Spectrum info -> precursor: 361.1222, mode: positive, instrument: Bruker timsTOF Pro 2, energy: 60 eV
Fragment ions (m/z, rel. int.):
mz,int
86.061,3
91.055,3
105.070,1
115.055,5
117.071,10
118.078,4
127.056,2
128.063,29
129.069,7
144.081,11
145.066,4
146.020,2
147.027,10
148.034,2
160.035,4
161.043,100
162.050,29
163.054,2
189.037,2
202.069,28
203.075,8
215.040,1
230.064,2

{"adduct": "[M+H]+", "precursor_ion": "C18H21N2O4S+", "fragments": "202.069 C12H12NS+; 91.055 C7H7+", "formula": "C18H20N2O4S", "rdbe": "10", "groups": "carboxylic acid; amide; benzene ring; morpholine; thiazole", "smiles": "Cc1ccc(-c2nc(C)sc2CC(=O)N2CCOC(C(=O)O)C2)cc1"}
